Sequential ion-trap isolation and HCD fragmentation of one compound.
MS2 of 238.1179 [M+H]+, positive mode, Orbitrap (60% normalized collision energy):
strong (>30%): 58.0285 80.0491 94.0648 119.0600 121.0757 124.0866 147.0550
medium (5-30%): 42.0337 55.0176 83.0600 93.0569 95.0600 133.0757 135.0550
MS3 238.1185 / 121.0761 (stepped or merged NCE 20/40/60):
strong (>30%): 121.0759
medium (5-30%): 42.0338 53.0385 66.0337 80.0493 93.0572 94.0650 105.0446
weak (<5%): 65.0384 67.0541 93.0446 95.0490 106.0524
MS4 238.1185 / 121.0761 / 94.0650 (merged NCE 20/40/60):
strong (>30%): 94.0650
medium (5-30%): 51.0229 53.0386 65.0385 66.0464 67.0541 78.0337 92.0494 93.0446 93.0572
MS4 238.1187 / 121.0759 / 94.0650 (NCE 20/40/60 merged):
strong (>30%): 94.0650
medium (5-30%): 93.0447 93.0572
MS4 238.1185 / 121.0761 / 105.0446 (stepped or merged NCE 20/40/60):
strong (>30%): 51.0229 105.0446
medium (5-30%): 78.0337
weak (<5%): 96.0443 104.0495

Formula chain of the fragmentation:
C11H16N3O3+, minus C4H7NO3 gives C7H9N2+, minus CHN gives C6H8N+
C11H16N3O3+, minus C4H7NO3 gives C7H9N2+, minus CHN gives C6H8N+
C11H16N3O3+, minus C4H7NO3 gives C7H9N2+, minus CH4 gives C6H5N2+
{"formula": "C11H15N3O3", "smiles": "CN1C(=O)CCC(C(=O)O)C1c1cnn(C)c1", "name": "1-methyl-2-(1-methyl-1H-pyrazol-4-yl)-6-oxopiperidine-3-carboxylic acid"}
